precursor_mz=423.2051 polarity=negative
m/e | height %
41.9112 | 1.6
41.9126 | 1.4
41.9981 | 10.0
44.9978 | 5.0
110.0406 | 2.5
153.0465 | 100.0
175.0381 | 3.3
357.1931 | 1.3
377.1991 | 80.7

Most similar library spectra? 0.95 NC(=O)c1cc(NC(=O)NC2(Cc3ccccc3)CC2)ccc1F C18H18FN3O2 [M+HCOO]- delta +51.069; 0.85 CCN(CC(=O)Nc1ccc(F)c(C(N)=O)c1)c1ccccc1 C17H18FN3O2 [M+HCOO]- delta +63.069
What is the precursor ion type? [M+HCOO]-
Formula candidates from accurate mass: C19H27FN4O3 (+0.5 ppm), C16H31ClF4N2O (+2.1 ppm), C16H28F2N4O4 (-2.6 ppm), C18H31FO7 (+4.0 ppm), C18H32ClFN2O3 (-4.4 ppm); 26 CHNOPSFCl formulas within 5 ppm
Based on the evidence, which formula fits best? C19H27FN4O3
So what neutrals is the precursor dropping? CH2O2 (formic acid from the adduct) to 377.1991
Which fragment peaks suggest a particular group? 41.9981 = cyanate
Q: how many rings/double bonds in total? 8
Groups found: amide, tertiary amine, urea, benzene ring, morpholine, aryl fluoride
In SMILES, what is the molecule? NC(=O)c1ccc(F)c(NC(=O)NCC2(N3CCOCC3)CCCCC2)c1
Which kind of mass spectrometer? Orbitrap ID-X
CE: stepped or merged NCE 15/20/60
